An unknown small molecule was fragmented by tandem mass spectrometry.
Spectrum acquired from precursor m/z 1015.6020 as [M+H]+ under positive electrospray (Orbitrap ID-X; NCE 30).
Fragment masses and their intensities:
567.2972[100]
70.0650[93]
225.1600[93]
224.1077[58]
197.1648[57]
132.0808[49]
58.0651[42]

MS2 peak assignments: 567.2972 C34H39N4O4+, 225.1600 C12H21N2O2+, 197.1648 C11H21N2O+, 70.0650 C4H8N+, 58.0651 C3H8N+. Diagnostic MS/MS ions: 70.0650 = pyrrolinium (proline/pyrrolidine immonium). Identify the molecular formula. C58H78N8O8. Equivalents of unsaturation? 24. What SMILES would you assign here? CNC(C)C(=O)NC(C(=O)N1CCCC1C(=O)NC1c2ccccc2CC1OCC#CC#CCOC1Cc2ccccc2C1NC(=O)C1CCCN1C(=O)C(NC(=O)C(C)NC)C1CCCCC1)C1CCCCC1.
